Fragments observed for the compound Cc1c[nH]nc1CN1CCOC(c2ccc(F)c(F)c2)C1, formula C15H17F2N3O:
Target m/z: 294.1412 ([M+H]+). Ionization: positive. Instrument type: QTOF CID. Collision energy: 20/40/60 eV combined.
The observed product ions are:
    m=68.050 i=0.04 C4H6N+
    m=95.061 i=1.00 C5H7N2+
    m=138.104 i=0.04
    m=200.089 i=0.33 C10H12F2NO+
    m=233.089 i=0.08 C13H11F2N2+
    m=294.143 i=0.38 C15H18F2N3O+
Ion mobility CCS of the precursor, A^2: 168.3
